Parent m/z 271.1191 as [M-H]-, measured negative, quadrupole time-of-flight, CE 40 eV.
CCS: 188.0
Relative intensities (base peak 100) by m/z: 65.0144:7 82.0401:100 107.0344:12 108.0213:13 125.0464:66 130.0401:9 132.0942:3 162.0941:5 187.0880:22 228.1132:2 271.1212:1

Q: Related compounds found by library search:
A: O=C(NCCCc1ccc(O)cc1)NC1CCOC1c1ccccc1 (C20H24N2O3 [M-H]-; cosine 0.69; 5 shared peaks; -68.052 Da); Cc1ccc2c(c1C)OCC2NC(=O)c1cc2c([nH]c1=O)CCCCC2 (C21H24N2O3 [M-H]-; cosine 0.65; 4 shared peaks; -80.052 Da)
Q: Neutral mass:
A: 272.1273
Q: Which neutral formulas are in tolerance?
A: C11H20ClF3N2 (-1.2 ppm), C9H16F4N4O (+1.3 ppm), C14H16N4O2 (-3.5 ppm), C7H21FN6S2 (+3.9 ppm), C12H21N2O3P (-9.6 ppm); 20 CHNOPSFCl formulas within 10 ppm
Q: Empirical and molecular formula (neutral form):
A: C14H16N4O2
Q: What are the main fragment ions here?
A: 130.0401 C7H4N3-, 125.0464 C4H5N4O-, 108.0213 C4H2N3O-, 107.0344 C4H3N4-, 82.0401 C3H4N3-
Q: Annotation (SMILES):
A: c1(NC(=O)CC(C)c2ccccc2)cc(C(N)=O)n[nH]1
